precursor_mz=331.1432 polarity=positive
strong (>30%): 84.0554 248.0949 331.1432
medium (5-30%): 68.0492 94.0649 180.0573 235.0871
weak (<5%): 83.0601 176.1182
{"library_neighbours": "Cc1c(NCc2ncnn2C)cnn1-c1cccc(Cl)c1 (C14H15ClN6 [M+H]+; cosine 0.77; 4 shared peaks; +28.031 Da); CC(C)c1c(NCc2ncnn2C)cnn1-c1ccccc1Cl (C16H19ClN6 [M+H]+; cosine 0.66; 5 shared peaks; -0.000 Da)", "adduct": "[M+H]+", "neutral_mass": "330.1360", "candidate_formulas": "C16H19ClN6 (-0.1 ppm), C11H16F2N8O2 (-1.5 ppm), C13H28ClFN2S2 (-2.2 ppm), C13H25ClF2N2OS (+4.6 ppm), C14H18N8S (-4.8 ppm); 30 CHNOPSFCl formulas within 5 ppm", "formula": "C16H19ClN6", "fragments": "248.0949 C13H15ClN3+, 235.0871 C12H14ClN3+, 94.0649 C6H8N+, 84.0554 C3H6N3+", "smiles": "CC(C)c1c(NCc2cnnn2C)cnn1-c1ccccc1Cl", "name": "1-(2-chlorophenyl)-N-[(1-methyl-1H-1,2,3-triazol-5-yl)methyl]-5-(propan-2-yl)-1H-pyrazol-4-amine", "instrument": "Orbitrap ID-X", "collision_energy": "NCE 20%"}
